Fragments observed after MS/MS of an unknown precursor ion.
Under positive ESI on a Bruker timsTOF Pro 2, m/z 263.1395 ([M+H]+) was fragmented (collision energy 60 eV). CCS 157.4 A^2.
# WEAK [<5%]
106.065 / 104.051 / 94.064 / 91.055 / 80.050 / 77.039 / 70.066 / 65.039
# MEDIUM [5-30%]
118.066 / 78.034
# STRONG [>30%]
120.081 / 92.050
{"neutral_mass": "262.1317", "precursor_ion": "C14H19N2O3+", "fragments": "120.081 C8H10N+, 118.066 C8H8N+, 92.050 C6H6N+, 80.050 C5H6N+, 78.034 C5H4N+", "diagnostic_ions": "70.066 = pyrrolinium (proline/pyrrolidine immonium)", "formula": "C14H18N2O3", "rdbe": "7", "groups": "carboxylic acid; amide; pyridine; pyrrolidine", "smiles": "O=C(O)C1CCCN1C(=O)CCCc1ccccn1"}
